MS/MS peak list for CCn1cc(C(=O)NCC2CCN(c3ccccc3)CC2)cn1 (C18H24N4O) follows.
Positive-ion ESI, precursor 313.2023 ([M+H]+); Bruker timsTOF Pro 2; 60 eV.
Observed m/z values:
#MZ,height
95.0246,100
104.0501,4
106.0656,2
123.0558,29
144.0814,6
145.0895,5
174.1284,2
CCS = 177.1
